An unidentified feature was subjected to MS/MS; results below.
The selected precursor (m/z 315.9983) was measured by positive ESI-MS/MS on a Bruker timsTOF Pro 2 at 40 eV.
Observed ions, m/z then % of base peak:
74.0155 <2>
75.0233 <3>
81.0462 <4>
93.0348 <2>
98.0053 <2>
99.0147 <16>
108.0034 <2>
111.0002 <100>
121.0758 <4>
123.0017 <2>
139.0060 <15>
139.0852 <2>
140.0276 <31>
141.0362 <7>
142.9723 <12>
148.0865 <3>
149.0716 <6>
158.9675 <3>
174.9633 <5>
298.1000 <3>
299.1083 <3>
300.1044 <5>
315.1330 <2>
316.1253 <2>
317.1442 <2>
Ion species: [M+H-CH3OH]+
Formula: C12H14ClN3O3S2
2D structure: COC(C)(C)c1nsc(NS(=O)(=O)c2ccccc2Cl)n1
